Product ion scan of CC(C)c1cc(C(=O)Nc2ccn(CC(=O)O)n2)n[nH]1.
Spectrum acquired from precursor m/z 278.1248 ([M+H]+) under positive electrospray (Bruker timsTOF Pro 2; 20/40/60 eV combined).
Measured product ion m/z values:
strong (>30%): 137.072 [C7H9N2O+]
medium (5-30%): 260.115 [C12H14N5O2+] 278.125 [C12H16N5O3+] 122.048 142.062 [C5H8N3O2+] 94.053 [C5H6N2+] 96.056 [C4H6N3+]
weak (<5%): 244.083 [C11H10N5O2+]
